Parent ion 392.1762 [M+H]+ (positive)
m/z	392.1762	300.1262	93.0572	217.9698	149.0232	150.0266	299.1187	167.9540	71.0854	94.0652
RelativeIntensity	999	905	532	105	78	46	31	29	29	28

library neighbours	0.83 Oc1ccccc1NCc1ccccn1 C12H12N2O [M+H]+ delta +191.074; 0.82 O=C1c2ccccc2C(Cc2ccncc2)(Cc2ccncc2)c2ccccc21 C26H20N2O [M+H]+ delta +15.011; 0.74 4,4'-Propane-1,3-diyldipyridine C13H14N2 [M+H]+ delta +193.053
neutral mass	391.1685
formula	C26H21N3O
class	Organoheterocyclic compounds / Indoles and derivatives
name	Linopirdine
smiles	O=C1N(c2ccccc2)c2ccccc2C1(Cc1ccncc1)Cc1ccncc1
instrument	Orbitrap ID-X
collision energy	20% (normalized)
